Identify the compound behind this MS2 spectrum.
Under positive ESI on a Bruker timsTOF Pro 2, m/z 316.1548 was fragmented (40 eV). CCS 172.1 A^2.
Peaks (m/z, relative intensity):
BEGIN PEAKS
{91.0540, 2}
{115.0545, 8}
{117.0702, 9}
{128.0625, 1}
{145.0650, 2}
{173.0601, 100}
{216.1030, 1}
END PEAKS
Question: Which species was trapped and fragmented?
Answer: [M+H]+
Question: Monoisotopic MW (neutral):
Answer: 315.1471
Question: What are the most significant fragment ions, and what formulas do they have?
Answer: 173.0601 C11H9O2+, 117.0702 C9H9+, 115.0545 C9H7+
Question: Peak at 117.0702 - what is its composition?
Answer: C9H9+
Question: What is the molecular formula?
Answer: C18H21NO4
Question: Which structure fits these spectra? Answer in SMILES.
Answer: Cc1c(C(=O)N2CCOC3COCCC32)oc2c(C)cccc12
Question: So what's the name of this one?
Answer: rac-(4aR,8aR)-1-(3,7-dimethyl-1-benzofuran-2-carbonyl)-octahydropyrano[3,4-b][1,4]oxazine
